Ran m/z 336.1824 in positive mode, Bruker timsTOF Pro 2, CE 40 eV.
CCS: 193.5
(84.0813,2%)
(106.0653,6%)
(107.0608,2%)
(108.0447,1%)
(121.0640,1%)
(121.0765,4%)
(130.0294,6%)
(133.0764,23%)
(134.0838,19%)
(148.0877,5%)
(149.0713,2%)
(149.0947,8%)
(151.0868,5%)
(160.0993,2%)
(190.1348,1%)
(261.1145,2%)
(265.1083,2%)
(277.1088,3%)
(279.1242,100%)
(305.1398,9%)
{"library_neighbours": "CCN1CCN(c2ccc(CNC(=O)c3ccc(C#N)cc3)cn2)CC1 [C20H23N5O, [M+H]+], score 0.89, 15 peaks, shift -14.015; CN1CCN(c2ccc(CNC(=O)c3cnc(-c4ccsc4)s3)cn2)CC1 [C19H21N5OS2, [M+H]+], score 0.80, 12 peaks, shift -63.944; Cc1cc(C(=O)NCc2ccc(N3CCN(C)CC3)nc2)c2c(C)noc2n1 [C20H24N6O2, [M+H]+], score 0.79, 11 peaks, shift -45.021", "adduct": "[M+H]+", "candidate_formulas": "C19H21N5O (+1.5 ppm), C16H22FN5O2 (-1.9 ppm), C13H23F2N5O3 (-5.3 ppm), C18H25NO5 (+5.5 ppm), C15H27ClFN3O2 (-7.3 ppm); 28 CHNOPSFCl formulas within 10 ppm", "formula": "C19H21N5O", "precursor_ion": "C19H22N5O+", "groups": "amide, tertiary amine, nitrile, benzene ring, pyridine, piperazine", "smiles": "CN1CCN(c2ccc(CNC(=O)c3ccc(C#N)cc3)cn2)CC1", "name": "4-cyano-N-{[6-(4-methylpiperazin-1-yl)pyridin-3-yl]methyl}benzamide"}
